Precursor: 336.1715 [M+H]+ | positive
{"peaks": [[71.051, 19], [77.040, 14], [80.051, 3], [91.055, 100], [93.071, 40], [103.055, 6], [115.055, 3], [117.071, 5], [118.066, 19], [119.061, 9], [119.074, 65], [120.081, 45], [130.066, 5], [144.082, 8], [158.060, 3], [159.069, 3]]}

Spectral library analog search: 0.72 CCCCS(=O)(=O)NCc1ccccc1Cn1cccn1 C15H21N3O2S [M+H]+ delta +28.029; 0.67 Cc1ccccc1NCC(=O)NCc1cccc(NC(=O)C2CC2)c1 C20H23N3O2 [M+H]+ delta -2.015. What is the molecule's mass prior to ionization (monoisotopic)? 335.1634. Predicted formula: C20H21N3O2. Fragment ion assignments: 120.081 C8H10N+, 119.074 C8H9N+, 93.071 C7H9+, 91.055 C7H7+, 71.051 C4H7O+. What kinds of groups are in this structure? amide; benzene ring; imidazole. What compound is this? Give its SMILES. O=C(NCc1ccc(Cn2cnc3ccccc32)cc1)C1CCCO1. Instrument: Bruker timsTOF Pro 2. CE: 60 eV. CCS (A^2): 185.8.
